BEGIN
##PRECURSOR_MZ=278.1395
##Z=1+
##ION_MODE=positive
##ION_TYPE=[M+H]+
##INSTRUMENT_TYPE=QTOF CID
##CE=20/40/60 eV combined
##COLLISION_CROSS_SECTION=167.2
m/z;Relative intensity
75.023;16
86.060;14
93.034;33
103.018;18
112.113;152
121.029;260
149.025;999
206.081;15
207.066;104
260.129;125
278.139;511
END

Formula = C15H19NO4
Groups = carboxylic acid; amide; benzene ring; morpholine
Smiles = CC1CN(C(=O)c2ccc(C(=O)O)cc2)CC(C)(C)O1
